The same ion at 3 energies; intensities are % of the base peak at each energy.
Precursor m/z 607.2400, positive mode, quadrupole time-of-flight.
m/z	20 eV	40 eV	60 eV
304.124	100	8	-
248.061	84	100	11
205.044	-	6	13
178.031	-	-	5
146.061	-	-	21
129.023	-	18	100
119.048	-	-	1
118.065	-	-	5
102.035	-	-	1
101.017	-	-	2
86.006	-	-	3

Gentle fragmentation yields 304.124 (C14H18N5OS+) as the main ion, while stronger fragmentation makes 129.023 (C3H5N4S+) the main ion.
1. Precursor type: [2M+H]+
2. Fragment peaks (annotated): 304.124 C14H18N5OS+, 248.061 C10H10N5OS+, 146.061 C9H8NO+, 129.023 C3H5N4S+
3. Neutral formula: C14H17N5OS
4. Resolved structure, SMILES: CC(C)(C)n1nnnc1SCCOc1cccc(C#N)c1
5. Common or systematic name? 3-{2-[(1-tert-butyl-1H-1,2,3,4-tetrazol-5-yl)sulfanyl]ethoxy}benzonitrile
